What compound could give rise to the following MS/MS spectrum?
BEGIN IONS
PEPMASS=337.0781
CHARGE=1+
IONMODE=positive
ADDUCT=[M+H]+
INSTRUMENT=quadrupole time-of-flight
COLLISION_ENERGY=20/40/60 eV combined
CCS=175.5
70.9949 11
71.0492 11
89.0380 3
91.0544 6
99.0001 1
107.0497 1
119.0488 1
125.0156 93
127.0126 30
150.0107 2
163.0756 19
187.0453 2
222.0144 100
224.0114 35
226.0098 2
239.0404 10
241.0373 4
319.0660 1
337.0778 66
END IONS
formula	C16H17ClN2O2S
groups	amide; benzene ring; thiazole; aryl chloride
smiles	c1(Cl)ccc(Cc2nc(CNC(=O)C3CCCO3)cs2)cc1
name	(2R)-N-({2-[(4-chlorophenyl)methyl]-1,3-thiazol-4-yl}methyl)oxolane-2-carboxamide
